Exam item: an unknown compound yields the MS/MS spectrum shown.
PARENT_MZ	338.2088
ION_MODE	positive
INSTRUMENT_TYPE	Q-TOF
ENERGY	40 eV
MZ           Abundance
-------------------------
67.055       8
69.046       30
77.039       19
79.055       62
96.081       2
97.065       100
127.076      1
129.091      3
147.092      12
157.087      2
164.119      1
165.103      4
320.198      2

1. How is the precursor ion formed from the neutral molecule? [M+H]+
2. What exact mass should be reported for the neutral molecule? 337.2002
3. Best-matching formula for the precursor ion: C17H28N3O4+
4. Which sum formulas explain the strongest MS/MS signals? 97.065 C6H9O+, 79.055 C6H7+, 69.046 C3H5N2+
5. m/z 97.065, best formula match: C6H9O+
6. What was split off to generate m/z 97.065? C11H19N3O3
7. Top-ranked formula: C17H27N3O4
8. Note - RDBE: 6
9. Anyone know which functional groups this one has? amide, alcohol, methoxy, pyrazole
10. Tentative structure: COCC1(C(=O)NC2CC(Cn3cccn3)CC2O)CCOCC1
